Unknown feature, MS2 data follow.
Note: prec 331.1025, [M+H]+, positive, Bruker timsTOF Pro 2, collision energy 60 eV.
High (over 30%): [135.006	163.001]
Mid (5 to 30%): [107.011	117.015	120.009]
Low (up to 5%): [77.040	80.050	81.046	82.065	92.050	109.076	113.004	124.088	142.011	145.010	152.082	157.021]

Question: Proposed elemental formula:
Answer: C13H13F3N4O3
Question: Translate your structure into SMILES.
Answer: Nc1nnc(C2CCCN(C(=O)c3ccoc3C(F)(F)F)C2)o1
Question: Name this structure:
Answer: 5-{1-[2-(trifluoromethyl)furan-3-carbonyl]piperidin-3-yl}-1,3,4-oxadiazol-2-amine
